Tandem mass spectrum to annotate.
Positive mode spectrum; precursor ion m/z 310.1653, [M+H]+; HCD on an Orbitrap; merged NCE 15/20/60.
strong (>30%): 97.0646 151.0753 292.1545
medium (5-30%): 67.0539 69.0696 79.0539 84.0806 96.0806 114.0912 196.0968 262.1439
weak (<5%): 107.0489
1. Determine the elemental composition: C16H23NO5
2. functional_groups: amide; alcohol; methoxy; benzene ring
3. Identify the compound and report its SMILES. COc1ccc(CC(=O)NCC2(O)CCOCC2)cc1OC
